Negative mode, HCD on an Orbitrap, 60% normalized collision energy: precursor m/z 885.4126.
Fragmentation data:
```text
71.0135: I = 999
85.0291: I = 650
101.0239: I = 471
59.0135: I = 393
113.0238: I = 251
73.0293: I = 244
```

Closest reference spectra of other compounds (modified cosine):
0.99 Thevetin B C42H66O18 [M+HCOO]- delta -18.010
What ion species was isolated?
[M+HCOO]-
From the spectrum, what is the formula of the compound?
C42H64O17
Determine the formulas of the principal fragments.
113.0238 C5H5O3-; 101.0239 C4H5O3-; 85.0291 C4H5O2-; 73.0293 C3H5O2-; 71.0135 C3H3O2-; 59.0135 C2H3O2-
Marker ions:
113.0238 = hexuronic-acid or hexose ring fragment; 59.0135 = acetate or sugar cross-ring ion
What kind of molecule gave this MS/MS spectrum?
Carbohydrates and carbohydrate conjugates
Anyone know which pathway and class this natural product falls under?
Terpenoids / Steroids
What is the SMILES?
COC1CC(OC2CCC3(C)C(CCC45CCC(C6=CC(=O)OC6)C(C)(CCC43)C5=O)C2)OC(C)C1OC1OC(COC2OC(CO)C(O)C(O)C2O)C(O)C(O)C1O
